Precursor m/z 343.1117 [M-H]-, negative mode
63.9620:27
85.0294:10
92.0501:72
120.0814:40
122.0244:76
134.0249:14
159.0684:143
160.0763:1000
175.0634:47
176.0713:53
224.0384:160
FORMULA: C18H20N2O3S
SMILES: Cc1cccc(C)c1NS(=O)(=O)c1ccc(NC(=O)C2CC2)cc1
INSTRUMENT: Orbitrap ID-X
COLLISION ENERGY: 60% (normalized)
